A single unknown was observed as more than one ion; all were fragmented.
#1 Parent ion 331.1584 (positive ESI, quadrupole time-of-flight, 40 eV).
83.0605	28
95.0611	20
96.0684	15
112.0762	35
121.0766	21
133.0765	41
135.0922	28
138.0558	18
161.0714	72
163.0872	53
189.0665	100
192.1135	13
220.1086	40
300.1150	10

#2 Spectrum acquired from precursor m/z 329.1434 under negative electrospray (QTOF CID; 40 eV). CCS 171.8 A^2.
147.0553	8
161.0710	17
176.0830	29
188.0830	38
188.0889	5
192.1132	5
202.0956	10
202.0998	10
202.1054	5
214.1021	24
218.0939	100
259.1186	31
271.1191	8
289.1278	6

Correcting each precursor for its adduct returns 330.1511 from 331.1584 as [M+H]+, 330.1507 from 329.1434 as [M-H]-.
{"formula": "C14H20F2N4O3", "fragments": "from the [M+H]+ precursor, 220.1086 C11H14N3O2+; 161.0714 C9H9N2O+; 135.0922 C8H11N2+; 133.0765 C8H9N2+; 112.0762 C6H10NO+", "smiles": "CN1C(=O)CCC(C(=O)NCC(F)(F)CO)C1c1nccn1C"}
